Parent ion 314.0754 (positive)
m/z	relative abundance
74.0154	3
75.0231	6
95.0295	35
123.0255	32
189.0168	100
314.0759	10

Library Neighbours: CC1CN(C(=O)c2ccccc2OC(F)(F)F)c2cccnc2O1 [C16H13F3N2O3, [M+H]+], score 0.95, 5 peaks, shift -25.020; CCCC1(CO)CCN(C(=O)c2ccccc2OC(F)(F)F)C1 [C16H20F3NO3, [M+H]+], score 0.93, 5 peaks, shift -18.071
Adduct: [M+H]+
Candidate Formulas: C13H10F3N3O3 (+2.2 ppm), C7H11F3N7O2P (+5.5 ppm), C15H11N3O5 (-5.6 ppm), C8H17ClN5O4P (-8.1 ppm), C12H12FN3O6 (-9.2 ppm); 63 CHNOPSFCl formulas within 10 ppm
Formula: C13H10F3N3O3
Smiles: Cn1ccnc(NC(=O)c2ccccc2OC(F)(F)F)c1=O
Instrument: Bruker timsTOF Pro 2
Collision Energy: stepped 20/40/60 eV
Ccs: 159.6
